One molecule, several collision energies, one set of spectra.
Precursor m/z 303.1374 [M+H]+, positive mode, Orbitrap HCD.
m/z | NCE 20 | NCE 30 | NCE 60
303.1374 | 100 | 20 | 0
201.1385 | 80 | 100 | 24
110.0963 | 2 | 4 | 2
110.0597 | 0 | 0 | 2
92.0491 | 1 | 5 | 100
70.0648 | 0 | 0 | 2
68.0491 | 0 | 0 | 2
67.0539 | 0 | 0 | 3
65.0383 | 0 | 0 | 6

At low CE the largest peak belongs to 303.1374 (C16H20ClN4+); by high CE, 92.0491 (C6H6N+) is largest.
FORMULA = C16H19ClN4
SMILES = N1(Cc2cccnc2)C2CCC1CC(n1cc(Cl)cn1)C2
